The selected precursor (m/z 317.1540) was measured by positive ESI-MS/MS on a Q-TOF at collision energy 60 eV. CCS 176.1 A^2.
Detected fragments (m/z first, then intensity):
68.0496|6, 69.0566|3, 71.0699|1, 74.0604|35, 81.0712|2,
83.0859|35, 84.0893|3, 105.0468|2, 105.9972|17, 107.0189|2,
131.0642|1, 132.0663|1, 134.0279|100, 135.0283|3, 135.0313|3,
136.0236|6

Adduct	[M+H]+
Neutral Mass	316.1457
Precursor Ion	C14H25N2O4S+
Fragments	134.0279 C4H8NO2S+; 105.9972 C2H4NO2S+; 83.0859 C6H11+; 74.0604 C3H8NO+; 68.0496 C4H6N+
Formula	C14H24N2O4S
Rdbe	4
Groups	amide
Smiles	C1C(CC(=O)NC)N(C(=O)CC2CCCC2)CCS1(=O)=O
